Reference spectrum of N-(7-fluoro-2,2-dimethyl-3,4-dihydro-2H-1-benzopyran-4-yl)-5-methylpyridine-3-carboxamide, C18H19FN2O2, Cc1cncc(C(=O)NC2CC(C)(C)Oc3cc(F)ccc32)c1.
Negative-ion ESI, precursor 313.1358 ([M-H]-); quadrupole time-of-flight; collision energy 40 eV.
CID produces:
242.0474|1.00 257.0750|0.72 [C14H10FN2O2-] 111.0238|0.08 177.0701|0.03
CCS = 200.9
